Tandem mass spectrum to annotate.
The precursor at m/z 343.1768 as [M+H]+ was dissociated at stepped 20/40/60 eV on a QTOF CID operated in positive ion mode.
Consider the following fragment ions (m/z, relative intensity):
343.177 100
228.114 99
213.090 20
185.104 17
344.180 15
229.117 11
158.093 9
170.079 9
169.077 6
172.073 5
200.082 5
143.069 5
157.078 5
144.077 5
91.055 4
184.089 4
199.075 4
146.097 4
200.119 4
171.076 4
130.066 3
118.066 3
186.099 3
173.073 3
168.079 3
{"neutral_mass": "342.1692", "fragments": "228.114 C13H14N3O+; 200.082 C11H10N3O+; 169.077 C11H9N2+", "formula": "C18H22N4O3", "rdbe": "10", "smiles": "CCc1c(NC(=O)NC2CC(C(=O)O)C2)cnn1-c1ccccc1C"}
